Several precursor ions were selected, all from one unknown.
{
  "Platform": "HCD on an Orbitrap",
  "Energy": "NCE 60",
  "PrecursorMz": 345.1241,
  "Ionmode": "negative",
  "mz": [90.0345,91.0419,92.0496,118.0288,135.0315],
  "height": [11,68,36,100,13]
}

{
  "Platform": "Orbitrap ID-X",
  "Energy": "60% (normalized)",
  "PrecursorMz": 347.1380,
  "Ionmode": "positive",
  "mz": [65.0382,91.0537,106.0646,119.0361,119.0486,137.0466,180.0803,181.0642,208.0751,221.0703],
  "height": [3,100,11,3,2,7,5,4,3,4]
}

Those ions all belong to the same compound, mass 346.1314 from 345.1241 as [M-H]-, 346.1307 from 347.1380 as [M+H]+.
{"formula": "C21H18N2O3", "fragments": "from the [M+H]+ precursor, 221.0703 C14H9N2O+; 180.0803 C13H10N+; 137.0466 C7H7NO2+; 106.0646 C7H8N+; 91.0537 C7H7+", "smiles": "N(=Cc1ccccc1OCc1ccccc1)Nc1ccccc1C(=O)O"}
